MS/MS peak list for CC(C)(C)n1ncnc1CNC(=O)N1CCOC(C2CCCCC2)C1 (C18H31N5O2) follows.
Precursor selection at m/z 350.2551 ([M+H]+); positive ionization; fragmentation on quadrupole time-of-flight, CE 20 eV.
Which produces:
mz,intensity,formula
350.2555,19,C18H32N5O2+
294.1931,100,C14H24N5O2+
196.1340,3,C11H18NO2+
181.1092,35,C8H13N4O+
170.1547,97,C10H20NO+
125.0464,35,C4H5N4O+
CCS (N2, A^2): 196.0
